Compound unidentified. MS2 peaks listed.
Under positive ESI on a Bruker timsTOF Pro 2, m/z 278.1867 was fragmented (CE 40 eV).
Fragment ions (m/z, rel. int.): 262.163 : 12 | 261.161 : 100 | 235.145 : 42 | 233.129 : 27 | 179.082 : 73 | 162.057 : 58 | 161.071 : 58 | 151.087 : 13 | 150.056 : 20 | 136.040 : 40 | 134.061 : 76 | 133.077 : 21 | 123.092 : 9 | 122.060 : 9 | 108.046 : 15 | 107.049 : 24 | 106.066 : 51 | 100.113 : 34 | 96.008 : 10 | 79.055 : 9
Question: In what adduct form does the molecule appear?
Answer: [M+H]+
Question: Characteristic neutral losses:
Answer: H3N (ammonia) to 261.161
Question: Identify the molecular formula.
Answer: C15H23N3O2
Question: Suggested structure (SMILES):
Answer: CC1(C)CCN(C(=O)c2ncoc2C2CCNCC2)C1
